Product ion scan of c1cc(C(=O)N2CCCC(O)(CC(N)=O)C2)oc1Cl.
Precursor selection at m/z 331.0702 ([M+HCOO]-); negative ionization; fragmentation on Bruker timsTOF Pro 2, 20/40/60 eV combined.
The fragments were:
226.0281 [1000] "C10H9ClNO3-"
285.0647 [449] "C12H14ClN2O4-"
190.0517 [288] "C10H8NO3-"
